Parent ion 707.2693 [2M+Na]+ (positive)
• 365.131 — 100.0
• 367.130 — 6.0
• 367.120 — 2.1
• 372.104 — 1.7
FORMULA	C16H23FN2O3S
INSTRUMENT	Bruker timsTOF Pro 2
COLLISION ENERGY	40 eV
CCS	258.0
